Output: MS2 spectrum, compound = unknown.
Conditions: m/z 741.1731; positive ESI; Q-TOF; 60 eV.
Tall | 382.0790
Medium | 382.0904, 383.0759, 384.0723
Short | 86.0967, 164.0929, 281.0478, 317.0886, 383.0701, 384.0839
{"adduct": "[2M+Na]+", "neutral_mass": "359.0915", "precursor_ion": "C30H32F6N6NaO4S2+", "fragments": "86.0967 C5H12N+", "formula": "C15H16F3N3O2S", "rdbe": "8", "groups": "amide; tertiary amine; pyrrolidine; furan; thiazole; trifluoromethyl", "smiles": "O=C(NCC1CCN(CC(F)(F)F)C1)c1csc(-c2ccoc2)n1", "name": "2-(furan-3-yl)-N-{[1-(2,2,2-trifluoroethyl)pyrrolidin-3-yl]methyl}-1,3-thiazole-4-carboxamide"}
